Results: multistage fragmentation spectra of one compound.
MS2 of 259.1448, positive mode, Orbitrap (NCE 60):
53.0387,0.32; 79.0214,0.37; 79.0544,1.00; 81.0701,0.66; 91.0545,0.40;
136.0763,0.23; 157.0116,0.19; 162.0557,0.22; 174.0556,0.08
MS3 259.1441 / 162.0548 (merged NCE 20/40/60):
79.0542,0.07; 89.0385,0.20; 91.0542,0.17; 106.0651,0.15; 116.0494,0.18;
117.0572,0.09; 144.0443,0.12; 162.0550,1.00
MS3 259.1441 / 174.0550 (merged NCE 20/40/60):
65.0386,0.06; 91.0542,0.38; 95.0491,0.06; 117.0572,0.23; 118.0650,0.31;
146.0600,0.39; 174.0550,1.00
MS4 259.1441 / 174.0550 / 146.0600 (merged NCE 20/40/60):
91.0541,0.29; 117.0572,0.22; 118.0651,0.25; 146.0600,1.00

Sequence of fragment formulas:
C15H19N2O2+, minus C6H11N gives C9H8NO2+
C15H19N2O2+, minus C5H11N gives C10H8NO2+, minus CO gives C9H8NO+
Question: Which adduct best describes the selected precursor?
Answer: [M+H-H2O]+
Question: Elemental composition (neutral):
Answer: C15H20N2O3
Question: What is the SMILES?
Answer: O=C(NCCC1(O)CCC1)Nc1cccc2c1CCO2
